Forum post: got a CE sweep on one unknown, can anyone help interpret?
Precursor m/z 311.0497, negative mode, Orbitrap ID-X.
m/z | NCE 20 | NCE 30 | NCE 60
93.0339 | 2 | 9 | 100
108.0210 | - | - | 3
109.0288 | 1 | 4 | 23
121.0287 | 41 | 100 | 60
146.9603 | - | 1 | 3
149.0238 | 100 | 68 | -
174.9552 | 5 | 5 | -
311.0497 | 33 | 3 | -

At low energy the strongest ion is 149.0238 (C8H5O3-), but at high energy 93.0339 (C6H5O-) outgrows it.
Question: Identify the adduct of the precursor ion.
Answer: [M-H]-
Question: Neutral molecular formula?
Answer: C16H12N2O3S
Question: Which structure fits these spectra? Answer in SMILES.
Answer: O=C(Nc1ccc2ncsc2c1)C1COc2ccccc2O1
